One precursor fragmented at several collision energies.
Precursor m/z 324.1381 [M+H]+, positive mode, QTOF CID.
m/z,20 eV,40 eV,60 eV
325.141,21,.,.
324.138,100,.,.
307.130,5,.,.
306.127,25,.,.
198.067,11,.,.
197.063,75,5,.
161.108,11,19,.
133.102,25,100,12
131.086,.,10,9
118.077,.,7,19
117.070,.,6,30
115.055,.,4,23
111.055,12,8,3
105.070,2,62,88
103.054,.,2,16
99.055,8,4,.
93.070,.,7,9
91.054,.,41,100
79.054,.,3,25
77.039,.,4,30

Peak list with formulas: 306.127 C15H20N3O2S+; 197.063 C10H13O2S+; 133.102 C10H13+; 131.086 C10H11+; 118.077 C9H10+; 117.070 C9H9+; 115.055 C9H7+; 111.055 C5H7N2O+. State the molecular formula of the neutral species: C15H21N3O3S. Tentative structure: N(CCc1nc(C)no1)S(=O)(=O)c1ccc(C(C)(C)C)cc1.
